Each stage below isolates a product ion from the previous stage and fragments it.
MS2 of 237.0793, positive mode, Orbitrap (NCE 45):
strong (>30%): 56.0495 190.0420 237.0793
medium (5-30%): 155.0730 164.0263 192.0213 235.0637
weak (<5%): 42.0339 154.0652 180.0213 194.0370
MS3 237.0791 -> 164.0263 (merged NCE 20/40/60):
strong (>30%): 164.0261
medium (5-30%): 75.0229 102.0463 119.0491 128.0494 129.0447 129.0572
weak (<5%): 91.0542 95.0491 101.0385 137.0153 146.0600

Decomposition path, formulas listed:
C12H14ClN2O+ -(C3H7NO)-> C9H7ClN+
ADDUCT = [M+H]+
FORMULA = C12H13ClN2O
SMILES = O=C1Nc2cc(Cl)ccc2C12CCNCC2
